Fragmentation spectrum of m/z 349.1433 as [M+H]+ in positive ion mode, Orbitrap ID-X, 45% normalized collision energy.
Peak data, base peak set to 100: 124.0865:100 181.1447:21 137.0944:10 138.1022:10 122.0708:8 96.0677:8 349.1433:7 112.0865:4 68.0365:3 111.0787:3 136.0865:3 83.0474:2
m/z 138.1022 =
C7H12N3+
Formula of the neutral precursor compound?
C17H21ClN4O2
Structural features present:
amide; aniline nitrogen; benzene ring; piperazine; imidazole; aryl chloride
What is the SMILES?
CCn1ccnc1N1CCN(C(=O)COc2ccc(Cl)cc2)CC1
